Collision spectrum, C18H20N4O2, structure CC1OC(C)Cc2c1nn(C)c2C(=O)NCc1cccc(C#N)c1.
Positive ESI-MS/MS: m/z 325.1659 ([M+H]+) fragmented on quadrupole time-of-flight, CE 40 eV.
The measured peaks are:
116.050: 1.000 (C8H6N+) / 123.093: 0.335 (C7H11N2+) / 121.077: 0.288 (C7H9N2+) / 95.061: 0.127 (C5H7N2+) / 149.072: 0.100 (C8H9N2O+) / 281.141: 0.094 (C16H17N4O+) / 149.109: 0.082 (C9H13N2+) / 89.039: 0.069 (C7H5+) / 94.066: 0.068 / 175.088: 0.056 (C10H11N2O+) / 147.093: 0.055 (C9H11N2+) / 307.156: 0.053 (C18H19N4O+) / 150.068: 0.052 (C7H8N3O+) / 123.057: 0.046 (C6H7N2O+) / 93.052: 0.040 / 80.050: 0.040
